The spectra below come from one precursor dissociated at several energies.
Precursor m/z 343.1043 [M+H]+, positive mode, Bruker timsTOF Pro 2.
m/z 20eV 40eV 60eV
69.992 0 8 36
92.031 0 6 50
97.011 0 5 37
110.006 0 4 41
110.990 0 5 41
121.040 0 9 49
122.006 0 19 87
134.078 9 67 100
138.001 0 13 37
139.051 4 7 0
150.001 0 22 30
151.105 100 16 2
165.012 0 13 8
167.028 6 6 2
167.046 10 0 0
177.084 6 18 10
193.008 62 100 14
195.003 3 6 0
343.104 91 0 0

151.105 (C6H13F2N2+) is most intense at low collision energy but is overtaken by 134.078 (C6H10F2N+) at high collision energy.
Fragmentation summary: 193.008 C8H5N2O2S+, 177.084 C7H11F2N2O+, 151.105 C6H13F2N2+, 150.001 C7H4NOS+, 134.078 C6H10F2N+, 122.006 C6H4NS+, 121.040 C6H5N2O+, 92.031 C3H4F2N+. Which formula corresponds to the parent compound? C14H16F2N4O2S. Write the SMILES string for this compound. O=C(Nc1cc(-c2cccs2)on1)NC1CCN(CC(F)F)C1.
